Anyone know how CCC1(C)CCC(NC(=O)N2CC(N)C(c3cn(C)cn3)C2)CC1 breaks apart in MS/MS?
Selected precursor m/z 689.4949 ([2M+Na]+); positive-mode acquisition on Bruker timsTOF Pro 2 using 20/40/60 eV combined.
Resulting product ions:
189.111 9% (C8H14N4Na+); 189.123 3%; 356.241 100% (C18H31N5NaO+)
CCS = 272.2
